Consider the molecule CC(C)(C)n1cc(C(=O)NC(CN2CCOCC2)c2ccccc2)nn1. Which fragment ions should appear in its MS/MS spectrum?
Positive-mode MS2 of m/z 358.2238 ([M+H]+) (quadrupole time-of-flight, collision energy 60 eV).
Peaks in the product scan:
strong (>30%): 91.0553 [C7H7+] 96.0201 [C3H2N3O+] 103.0551 [C8H7+] 105.0706 [C8H9+] 115.0553 [C9H7+] 117.0705 [C9H9+] 118.0659 [C8H8N+] 120.0816 [C8H10N+] 129.0704 [C10H9+] 130.0663 [C9H8N+] 144.0818 [C10H10N+] 190.1235 [C12H16NO+]
medium (5-30%): 77.0394 [C6H5+] 79.0550 [C6H7+] 117.0581 [C8H7N+] 127.0551 [C10H7+] 128.0626 [C10H8+] 132.0811 [C9H10N+] 142.0661 [C10H8N+] 146.0971 [C10H12N+]
Ion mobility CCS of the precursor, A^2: 196.1
